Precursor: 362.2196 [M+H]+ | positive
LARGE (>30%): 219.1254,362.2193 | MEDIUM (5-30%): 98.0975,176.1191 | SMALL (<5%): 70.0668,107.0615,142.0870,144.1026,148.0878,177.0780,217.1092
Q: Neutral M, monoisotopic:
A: 361.2114
Q: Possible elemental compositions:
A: C15H28FN5O4 (-0.6 ppm), C18H27N5O3 (+2.6 ppm), C15H28F5N3O (-8.1 ppm), C23H27N3O (-8.6 ppm); 24 CHNOPSFCl formulas within 10 ppm
Q: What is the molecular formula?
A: C18H27N5O3
Q: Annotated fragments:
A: 219.1254 C11H15N4O+; 177.0780 C8H9N4O+; 176.1191 C10H14N3+; 144.1026 C7H14NO2+; 142.0870 C7H12NO2+; 98.0975 C6H12N+
Q: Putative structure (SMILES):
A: Cc1cc(CNC(=O)N2CCCC(C)(C(=O)O)C2)nc(N2CCCC2)n1
Q: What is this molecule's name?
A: 3-methyl-1-({[6-methyl-2-(pyrrolidin-1-yl)pyrimidin-4-yl]methyl}carbamoyl)piperidine-3-carboxylic acid
Q: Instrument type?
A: Bruker timsTOF Pro 2
Q: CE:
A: 20/40/60 eV combined
Q: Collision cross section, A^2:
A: 188.6
